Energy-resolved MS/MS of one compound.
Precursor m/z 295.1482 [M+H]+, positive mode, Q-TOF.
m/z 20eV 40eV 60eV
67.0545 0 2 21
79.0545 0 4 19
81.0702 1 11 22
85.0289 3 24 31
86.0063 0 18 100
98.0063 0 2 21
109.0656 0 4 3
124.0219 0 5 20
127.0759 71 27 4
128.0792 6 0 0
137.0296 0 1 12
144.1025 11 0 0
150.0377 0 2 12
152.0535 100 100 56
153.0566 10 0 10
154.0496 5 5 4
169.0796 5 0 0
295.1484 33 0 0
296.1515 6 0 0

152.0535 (C8H10NS+) rules the low-energy spectrum, and 86.0063 (C3H4NS+) rules the high-energy one.
Which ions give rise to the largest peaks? 152.0535 C8H10NS+, 150.0377 C8H8NS+, 144.1025 C7H14NO2+, 137.0296 C7H7NS+, 127.0759 C7H11O2+, 124.0219 C6H6NS+, 98.0063 C4H4NS+, 86.0063 C3H4NS+
Formula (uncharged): C15H22N2O2S
Annotation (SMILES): C1(CCC(=O)NC2(c3nccs3)CCCC2)CCCO1
